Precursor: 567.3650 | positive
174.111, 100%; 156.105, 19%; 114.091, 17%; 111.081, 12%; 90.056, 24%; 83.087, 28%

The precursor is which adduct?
[2M+H]+
Neutral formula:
C15H25NO4
Fragment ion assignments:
174.111 C8H16NO3+; 114.091 C6H12NO+; 111.081 C7H11O+; 90.056 C3H8NO2+; 83.087 C6H11+
Inferred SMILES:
O=C(O)CCN(C(=O)CC1CCCC1)C1CCOCC1
Which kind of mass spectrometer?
Bruker timsTOF Pro 2
CE:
60 eV
Collision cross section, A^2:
231.5
